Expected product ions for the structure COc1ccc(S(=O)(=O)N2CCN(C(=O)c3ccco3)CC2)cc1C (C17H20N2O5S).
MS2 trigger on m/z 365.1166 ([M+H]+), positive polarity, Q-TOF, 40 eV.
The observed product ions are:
121.0654 (100)[C8H9O+]  91.0547 (89)[C7H7+]  137.0603 (42)[C8H9O2+]  95.0131 (41)[C5H3O2+]  185.0272 (25)[C8H9O3S+]
77.0390 (21)[C6H5+]  149.0714 (20)[C8H9N2O+]  106.0416 (9)[C7H6O+]  84.0687 (8)[C4H8N2+]  93.0703 (7)[C7H9+]
83.0608 (6)[C4H7N2+]  179.0818 (4)[C9H11N2O2+]
